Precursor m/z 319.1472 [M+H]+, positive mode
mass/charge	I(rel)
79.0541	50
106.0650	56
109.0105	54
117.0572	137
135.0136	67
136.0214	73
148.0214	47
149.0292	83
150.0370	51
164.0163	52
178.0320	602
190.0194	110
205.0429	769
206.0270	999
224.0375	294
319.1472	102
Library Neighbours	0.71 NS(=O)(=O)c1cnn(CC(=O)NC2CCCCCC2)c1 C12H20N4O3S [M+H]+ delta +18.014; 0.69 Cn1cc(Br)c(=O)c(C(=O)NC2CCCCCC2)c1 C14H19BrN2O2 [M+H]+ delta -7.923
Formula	C17H22N2O2S
Precursor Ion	C17H23N2O2S+
Smiles	C1CCCC(NC(=O)c2c(C)sc3ccn(C)c(=O)c23)CC1
Name	N-CYCLOHEPTYL-2,5-DIMETHYL-4-OXO-4H,5H-THIENO[3,2-C]PYRIDINE-3-CARBOXAMIDE
Instrument	Orbitrap ID-X, MSn scans merged into one pseudo-MS2
Collision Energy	NCE 20/30/40/60 merged
